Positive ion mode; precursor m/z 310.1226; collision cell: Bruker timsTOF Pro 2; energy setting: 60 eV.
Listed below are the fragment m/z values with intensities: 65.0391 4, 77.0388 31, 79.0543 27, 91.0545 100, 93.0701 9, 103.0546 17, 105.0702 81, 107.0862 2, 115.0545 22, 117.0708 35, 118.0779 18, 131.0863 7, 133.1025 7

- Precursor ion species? [M+H]+
- Monoisotopic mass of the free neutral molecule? 309.1147
- Which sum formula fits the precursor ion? C14H20N3O3S+
- What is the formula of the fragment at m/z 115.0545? C9H7+
- What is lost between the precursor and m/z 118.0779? C5H10N3O3S
- Key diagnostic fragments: 77.0388 = phenyl
- What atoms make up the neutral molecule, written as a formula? C14H19N3O3S
- Number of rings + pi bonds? 7
- Structure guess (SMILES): S(=O)(=O)(Nc1nonc1CC)c1ccc(C(C)(C)C)cc1
